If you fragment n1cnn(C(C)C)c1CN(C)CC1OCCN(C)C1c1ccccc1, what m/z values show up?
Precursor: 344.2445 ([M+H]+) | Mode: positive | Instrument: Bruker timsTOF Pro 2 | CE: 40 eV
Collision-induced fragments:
82.0408 : 0.447 <C3H4N3+>
86.0611 : 0.097 <C4H8NO+>
99.0682 : 0.196
117.0709 : 0.552 <C9H9+>
124.0876 : 1.000 <C6H10N3+>
125.0835 : 0.418 <C5H9N4+>
132.0807 : 0.084 <C9H10N+>
134.0966 : 0.107 <C9H12N+>
137.0712 : 0.162
146.0976 : 0.221 <C10H12N+>
160.1141 : 0.074 <C11H14N+>
167.1298 : 0.964 <C8H15N4+>
188.1079 : 0.299 <C12H14NO+>
190.1225 : 0.073 <C12H16NO+>
204.1137 : 0.265 <C11H14N3O+>
Collision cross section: 183.4
